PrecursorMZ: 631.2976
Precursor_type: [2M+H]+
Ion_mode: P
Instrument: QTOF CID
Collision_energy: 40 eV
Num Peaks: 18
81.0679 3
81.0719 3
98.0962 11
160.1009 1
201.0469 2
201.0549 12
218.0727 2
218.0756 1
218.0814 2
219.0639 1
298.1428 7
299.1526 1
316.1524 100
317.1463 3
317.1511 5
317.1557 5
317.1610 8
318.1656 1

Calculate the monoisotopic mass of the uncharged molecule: 315.1446
Elemental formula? C16H20F3NO2
Best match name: N-[2-(hydroxymethyl)cyclopentyl]-4-(3,3,3-trifluoropropyl)benzamide
Annotated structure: O=C(NC1CCCC1CO)c1ccc(CCC(F)(F)F)cc1
